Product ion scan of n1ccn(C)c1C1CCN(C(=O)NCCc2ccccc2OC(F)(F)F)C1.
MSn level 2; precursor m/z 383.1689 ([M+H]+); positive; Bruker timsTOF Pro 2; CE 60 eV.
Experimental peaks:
(81.045, 8)
(83.061, 11) = C4H7N2+
(95.061, 32)
(96.069, 26) = C5H8N2+
(103.055, 9) = C8H7+
(107.061, 26) = C6H7N2+
(109.077, 9)
(119.061, 19) = C7H7N2+
(120.069, 45) = C7H8N2+
(121.076, 25) = C7H9N2+
(122.084, 26) = C7H10N2+
(123.092, 47) = C7H11N2+
(133.076, 77) = C8H9N2+
(135.092, 100) = C8H11N2+
(152.119, 6)
(178.098, 34) = C9H12N3O+
